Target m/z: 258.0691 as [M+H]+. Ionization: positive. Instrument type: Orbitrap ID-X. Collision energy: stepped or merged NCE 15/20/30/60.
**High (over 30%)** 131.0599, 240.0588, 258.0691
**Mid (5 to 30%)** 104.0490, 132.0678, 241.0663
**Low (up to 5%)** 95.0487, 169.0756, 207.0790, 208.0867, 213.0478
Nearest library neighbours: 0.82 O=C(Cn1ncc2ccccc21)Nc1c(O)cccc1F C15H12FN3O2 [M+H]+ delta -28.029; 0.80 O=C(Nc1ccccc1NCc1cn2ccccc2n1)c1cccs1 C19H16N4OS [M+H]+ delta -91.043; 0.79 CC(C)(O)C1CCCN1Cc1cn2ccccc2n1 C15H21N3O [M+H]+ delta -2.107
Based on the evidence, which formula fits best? C13H11N3OS
Precursor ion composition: C13H12N3OS+
What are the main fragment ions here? 241.0663 C13H11N3S+, 240.0588 C13H10N3S+, 132.0678 C8H8N2+, 131.0599 C8H7N2+
Neutral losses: H2O (water) to 240.0588
Resolved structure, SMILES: ON=C(Cc1nc2ccccc2[nH]1)c1cccs1
